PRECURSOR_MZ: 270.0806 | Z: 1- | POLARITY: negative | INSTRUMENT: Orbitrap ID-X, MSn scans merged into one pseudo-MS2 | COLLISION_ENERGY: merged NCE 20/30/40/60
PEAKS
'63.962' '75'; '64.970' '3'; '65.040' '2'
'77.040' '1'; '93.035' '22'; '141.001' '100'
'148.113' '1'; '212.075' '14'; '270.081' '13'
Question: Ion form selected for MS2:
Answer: [M-H]-
Question: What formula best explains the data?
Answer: C12H17NO4S
Question: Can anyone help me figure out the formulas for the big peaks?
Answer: 212.075 C10H14NO2S-, 141.001 C6H5O2S-, 93.035 C6H5O-, 63.962 O2S-
Question: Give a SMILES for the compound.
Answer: CC(C)CN(CC(=O)O)S(=O)(=O)c1ccccc1
